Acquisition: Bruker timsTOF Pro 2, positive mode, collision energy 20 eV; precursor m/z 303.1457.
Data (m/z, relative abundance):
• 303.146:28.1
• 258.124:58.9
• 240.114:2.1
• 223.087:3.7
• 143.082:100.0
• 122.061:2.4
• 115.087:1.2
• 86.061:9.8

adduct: [M+H]+
formula: C15H18N4O3
smiles: c1(NC(=O)CCN2CC(O)CC2C(N)=O)ccccc1C#N
